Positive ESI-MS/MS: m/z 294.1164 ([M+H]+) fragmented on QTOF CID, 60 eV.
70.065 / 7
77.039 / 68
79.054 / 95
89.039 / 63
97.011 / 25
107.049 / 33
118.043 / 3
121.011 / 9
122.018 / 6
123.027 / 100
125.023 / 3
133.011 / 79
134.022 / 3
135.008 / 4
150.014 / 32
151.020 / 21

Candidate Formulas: C15H19NO3S (+1.9 ppm), C10H20ClN5OS (+4.8 ppm), C15H16FNO4 (+9.5 ppm); 25 CHNOPSFCl formulas within 10 ppm
Formula: C15H19NO3S
Smiles: CC(CN(C(=O)C1CC1c1ccsc1)C1CC1)C(=O)O
